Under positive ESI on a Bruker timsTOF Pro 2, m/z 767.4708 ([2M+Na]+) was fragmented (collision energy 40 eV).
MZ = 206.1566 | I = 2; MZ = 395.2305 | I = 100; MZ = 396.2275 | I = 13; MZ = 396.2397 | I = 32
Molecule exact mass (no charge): 372.2413
Neutral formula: C22H32N2O3
Inferred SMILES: CC(=O)NC1(C(=O)N2CCC(OCCc3ccccc3)CC2)CCCCC1
